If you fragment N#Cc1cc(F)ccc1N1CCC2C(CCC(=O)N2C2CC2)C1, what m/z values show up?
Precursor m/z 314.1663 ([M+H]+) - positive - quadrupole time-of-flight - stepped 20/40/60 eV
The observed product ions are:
(100.0184 27)  (120.0247 111)  (147.0358 701)  (149.0490 46)  (152.1074 39)  (175.0672 999)  (199.0689 45)  (200.0749 63)  (201.0821 50)  (213.0833 38)  (215.0982 122)  (314.1665 130)
